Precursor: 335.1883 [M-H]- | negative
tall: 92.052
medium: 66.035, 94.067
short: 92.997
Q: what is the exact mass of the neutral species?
336.1950
Candidate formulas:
C20H24N4O (+1.7 ppm), C16H30ClFN2O2 (-7.2 ppm), C13H29N4O4P (+8.7 ppm); 26 CHNOPSFCl formulas within 10 ppm
Formula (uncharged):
C20H24N4O
Which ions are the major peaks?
94.067 C6H8N-; 92.052 C6H6N-; 66.035 C4H4N-
Proposed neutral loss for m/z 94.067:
C14H15N3O
Present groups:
amide, nitrile, benzene ring, pyrazole
What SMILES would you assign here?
Cc1cc(C)n(-c2ccc(C(C)NC(=O)C3(C#N)CCCC3)cc2)n1
Identify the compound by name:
1-cyano-N-{1-[4-(3,5-dimethyl-1H-pyrazol-1-yl)phenyl]ethyl}cyclopentane-1-carboxamide
Instrument:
Bruker timsTOF Pro 2
Collision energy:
60 eV
CCS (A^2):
195.1
